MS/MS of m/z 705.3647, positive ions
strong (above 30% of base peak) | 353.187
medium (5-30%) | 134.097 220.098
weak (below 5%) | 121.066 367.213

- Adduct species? [2M+H]+
- Composition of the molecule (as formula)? C21H24N2O3
- Precursor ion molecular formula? C42H49N4O6+
- Tentative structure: Cc1cccc(N2CC(C(=O)NCCc3cccc(O)c3)CC2=O)c1C
- MS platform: Bruker timsTOF Pro 2
- CE: stepped 20/40/60 eV
- CCS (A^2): 258.1
